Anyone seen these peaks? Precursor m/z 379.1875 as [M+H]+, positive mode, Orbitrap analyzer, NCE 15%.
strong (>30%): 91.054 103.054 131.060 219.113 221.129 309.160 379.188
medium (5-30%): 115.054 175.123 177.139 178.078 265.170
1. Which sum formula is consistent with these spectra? C20H22N6O2
2. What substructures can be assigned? tertiary amine, carbamate, benzene ring, piperazine
3. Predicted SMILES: O=C(OCc1ccccc1)N1CCN(C(c2ccccc2)c2nn[nH]n2)CC1
